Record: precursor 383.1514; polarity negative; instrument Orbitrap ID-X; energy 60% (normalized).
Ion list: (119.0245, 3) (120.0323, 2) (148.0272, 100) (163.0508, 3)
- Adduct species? [M-H]-
- Composition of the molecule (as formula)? C20H21FN4O3
- Can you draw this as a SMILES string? Cn1c(=O)oc2cc(NC(=O)NCC3CCN(c4ccc(F)cc4)C3)ccc21
